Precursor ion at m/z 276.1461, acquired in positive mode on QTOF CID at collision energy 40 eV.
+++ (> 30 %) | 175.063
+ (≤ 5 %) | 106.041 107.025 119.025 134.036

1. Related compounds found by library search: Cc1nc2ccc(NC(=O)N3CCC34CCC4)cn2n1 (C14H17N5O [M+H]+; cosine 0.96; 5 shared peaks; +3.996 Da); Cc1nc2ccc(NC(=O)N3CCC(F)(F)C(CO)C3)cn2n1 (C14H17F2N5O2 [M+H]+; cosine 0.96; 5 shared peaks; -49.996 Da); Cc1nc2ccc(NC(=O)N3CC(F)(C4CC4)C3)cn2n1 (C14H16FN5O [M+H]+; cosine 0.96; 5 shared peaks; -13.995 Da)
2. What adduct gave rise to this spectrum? [M+H]+
3. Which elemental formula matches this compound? C13H17N5O2
4. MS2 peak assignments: 175.063 C8H7N4O+
5. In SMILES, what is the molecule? Cc1nc2ccc(NC(=O)N3CCCC(O)C3)cn2n1
